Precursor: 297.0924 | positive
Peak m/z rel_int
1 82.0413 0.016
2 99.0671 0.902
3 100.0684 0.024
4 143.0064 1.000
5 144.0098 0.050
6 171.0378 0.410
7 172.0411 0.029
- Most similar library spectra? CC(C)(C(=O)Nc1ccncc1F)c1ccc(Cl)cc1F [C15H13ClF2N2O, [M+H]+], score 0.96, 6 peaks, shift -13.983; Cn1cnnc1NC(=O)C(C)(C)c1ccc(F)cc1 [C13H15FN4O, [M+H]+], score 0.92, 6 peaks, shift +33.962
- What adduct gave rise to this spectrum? [M+H]+
- Calculate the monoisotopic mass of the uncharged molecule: 296.0840
- Formula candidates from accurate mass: C16H15F3S (+1.6 ppm), C13H14ClFN4O (+3.7 ppm), C16H13ClN4 (+7.6 ppm); 48 CHNOPSFCl formulas within 10 ppm
- what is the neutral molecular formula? C13H14ClFN4O
- Which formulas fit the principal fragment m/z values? 171.0378 C9H9ClF+, 99.0671 C3H7N4+
- what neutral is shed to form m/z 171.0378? C4H6N4O
- Assigned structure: C(=O)(Nc1n[nH]c(C)n1)C(C)(C)c1ccc(Cl)cc1F
- Instrument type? Bruker timsTOF Pro 2
- Energy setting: 40 eV
